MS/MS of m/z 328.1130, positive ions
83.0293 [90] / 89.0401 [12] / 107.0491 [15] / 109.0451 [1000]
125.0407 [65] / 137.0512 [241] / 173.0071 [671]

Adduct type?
[M+H]+
Which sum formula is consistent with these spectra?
C14H18FN3O3S
Which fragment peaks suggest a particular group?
109.0451 = fluorobenzyl
Annotated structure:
Cc1ccc(F)c(S(=O)(=O)NCc2noc(C(C)(C)C)n2)c1
Instrument:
Bruker timsTOF Pro 2
CE:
40 eV
Collision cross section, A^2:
173.0
